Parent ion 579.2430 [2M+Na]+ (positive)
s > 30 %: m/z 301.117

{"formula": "C14H18N2O4", "instrument": "Bruker timsTOF Pro 2", "collision_energy": "20 eV", "ccs": "227.4"}
